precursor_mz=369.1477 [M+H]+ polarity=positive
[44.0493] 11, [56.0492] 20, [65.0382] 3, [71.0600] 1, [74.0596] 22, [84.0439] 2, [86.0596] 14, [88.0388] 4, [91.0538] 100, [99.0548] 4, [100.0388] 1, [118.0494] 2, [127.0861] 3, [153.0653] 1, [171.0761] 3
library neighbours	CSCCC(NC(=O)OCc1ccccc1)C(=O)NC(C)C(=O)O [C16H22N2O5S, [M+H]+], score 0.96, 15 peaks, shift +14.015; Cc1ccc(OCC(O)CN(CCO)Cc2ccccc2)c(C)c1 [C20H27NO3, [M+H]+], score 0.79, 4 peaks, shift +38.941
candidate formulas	C17H24N2O5S (-0.5 ppm), C16H30FO2PS2 (-1.3 ppm), C19H26Cl2N2O (-4.9 ppm); 53 CHNOPSFCl formulas within 5 ppm
formula	C17H24N2O5S
fragments	91.0538 C7H7+, 74.0596 C3H8NO+, 56.0492 C3H6N+
smiles	COC(=O)C(C)NC(=O)C(CCSC)NC(=O)OCc1ccccc1
instrument	Orbitrap ID-X
collision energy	NCE 60
